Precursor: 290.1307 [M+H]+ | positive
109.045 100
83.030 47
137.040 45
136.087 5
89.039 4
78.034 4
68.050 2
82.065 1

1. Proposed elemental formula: C15H16FN3O2
2. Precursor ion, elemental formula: C15H17FN3O2+
3. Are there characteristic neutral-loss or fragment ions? 109.045 = fluorobenzyl
4. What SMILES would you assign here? Cc1ccc(C(=O)OCc2nnc(C)n2C2CC2)c(F)c1
5. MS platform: Bruker timsTOF Pro 2
6. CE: 60 eV
7. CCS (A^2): 166.1
